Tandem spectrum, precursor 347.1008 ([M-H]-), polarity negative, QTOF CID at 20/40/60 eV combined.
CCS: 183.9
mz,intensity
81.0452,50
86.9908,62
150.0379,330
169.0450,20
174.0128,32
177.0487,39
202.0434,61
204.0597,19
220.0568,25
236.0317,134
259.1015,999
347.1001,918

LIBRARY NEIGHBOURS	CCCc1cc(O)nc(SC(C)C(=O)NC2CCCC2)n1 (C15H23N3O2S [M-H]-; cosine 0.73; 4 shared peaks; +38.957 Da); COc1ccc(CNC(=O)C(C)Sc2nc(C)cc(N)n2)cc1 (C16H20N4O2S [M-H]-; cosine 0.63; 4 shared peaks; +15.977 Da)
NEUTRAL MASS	348.1079
CANDIDATE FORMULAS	C16H20N4OS2 (+0.6 ppm), C13H18F6N2S (-4.1 ppm), C10H22FN2O8P (-4.9 ppm), C20H16N2O4 (-8.4 ppm), C11H18ClFN8S (+9.5 ppm); 96 CHNOPSFCl formulas within 10 ppm
FORMULA	C16H20N4OS2
SMILES	CC(Sc1nc(N)c2c3c(sc2n1)CCCC3)C(=O)NC1CC1
